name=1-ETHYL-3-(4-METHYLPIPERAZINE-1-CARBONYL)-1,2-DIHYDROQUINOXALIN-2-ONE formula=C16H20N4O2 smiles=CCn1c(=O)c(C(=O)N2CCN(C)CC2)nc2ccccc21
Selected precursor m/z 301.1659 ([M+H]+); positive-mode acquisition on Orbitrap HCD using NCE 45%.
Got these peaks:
│ Peak │ mz │ Relative intensity │
│ 1 │ 99.091 │ 0.466 │
│ 2 │ 145.040 │ 0.612 │
│ 3 │ 173.071 │ 1.000 │
│ 4 │ 175.087 │ 0.358 │
│ 5 │ 191.081 │ 0.214 │
│ 6 │ 244.108 │ 0.268 │
│ 7 │ 258.124 │ 0.304 │
